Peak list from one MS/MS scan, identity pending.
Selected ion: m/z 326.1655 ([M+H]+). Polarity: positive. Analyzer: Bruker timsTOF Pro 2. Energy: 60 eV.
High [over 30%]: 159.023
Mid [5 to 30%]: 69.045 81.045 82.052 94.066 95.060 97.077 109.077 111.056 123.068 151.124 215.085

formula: C14H23N5O2S
smiles: Cc1nn(CC(C)C)c(C)c1S(=O)(=O)NCCn1ccnc1
name: N-[2-(1H-imidazol-1-yl)ethyl]-3,5-dimethyl-1-(2-methylpropyl)-1H-pyrazole-4-sulfonamide
